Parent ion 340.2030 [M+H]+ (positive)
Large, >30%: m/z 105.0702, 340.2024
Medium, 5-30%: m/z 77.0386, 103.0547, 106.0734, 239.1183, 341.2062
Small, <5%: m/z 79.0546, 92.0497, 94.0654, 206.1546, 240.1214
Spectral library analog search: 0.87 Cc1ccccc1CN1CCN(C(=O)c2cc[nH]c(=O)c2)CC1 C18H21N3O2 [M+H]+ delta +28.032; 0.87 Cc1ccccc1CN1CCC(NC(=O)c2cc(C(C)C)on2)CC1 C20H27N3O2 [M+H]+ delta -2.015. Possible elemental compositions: C20H25N3O2 (+3.1 ppm), C15H25F4N3O (+6.9 ppm), C10H29N9S2 (-8.9 ppm); 27 CHNOPSFCl formulas within 10 ppm. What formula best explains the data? C20H25N3O2. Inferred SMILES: Cc1ccccc1CN(Cc1cccnc1)C(=O)NCC1CCCO1. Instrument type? Bruker timsTOF Pro 2. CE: 20/40/60 eV combined. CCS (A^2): 186.0.
